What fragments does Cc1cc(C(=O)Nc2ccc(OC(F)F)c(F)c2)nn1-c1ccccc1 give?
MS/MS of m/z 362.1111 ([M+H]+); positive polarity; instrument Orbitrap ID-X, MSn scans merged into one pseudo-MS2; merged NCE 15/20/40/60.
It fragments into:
63.0229 2
77.0385 5 C6H5+
88.0307 5
89.0385 25
95.0491 5
103.0542 8
114.0337 6
115.0416 12
116.0495 17
130.0652 11
142.0525 62 C9H6N2+
155.0603 4 C10H7N2+
156.0682 4 C10H8N2+
185.0710 68 C11H9N2O+
203.0816 100
362.1111 4 C18H15F3N3O2+
